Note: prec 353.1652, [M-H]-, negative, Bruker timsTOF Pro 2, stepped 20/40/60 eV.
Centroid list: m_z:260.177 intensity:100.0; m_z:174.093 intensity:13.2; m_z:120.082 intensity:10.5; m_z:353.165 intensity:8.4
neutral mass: 354.1726
fragments: 260.177 C15H22N3O-; 174.093 C11H12NO-; 120.082 C8H10N-
formula: C16H26N4O3S
smiles: CCc1ccc(NC(=O)C(C)N2CCN(S(=O)(=O)NC)CC2)cc1
